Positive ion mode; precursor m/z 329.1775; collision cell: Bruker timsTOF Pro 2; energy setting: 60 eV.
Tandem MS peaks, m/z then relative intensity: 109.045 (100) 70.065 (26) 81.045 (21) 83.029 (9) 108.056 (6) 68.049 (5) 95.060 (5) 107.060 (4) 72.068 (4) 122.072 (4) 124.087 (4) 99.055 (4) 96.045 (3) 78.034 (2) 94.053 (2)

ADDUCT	[M+H]+
PRECURSOR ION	C18H22FN4O+
FRAGMENTS	122.072 C6H8N3+; 109.045 C7H6F+; 108.056 C5H6N3+; 107.060 C6H7N2+; 95.060 C5H7N2+; 81.045 C4H5N2+; 70.065 C4H8N+; 68.049 C4H6N+
FORMULA	C18H21FN4O
RDBE	10
SMILES	CN(Cc1ncccn1)C1CCN(C(=O)Cc2cccc(F)c2)C1
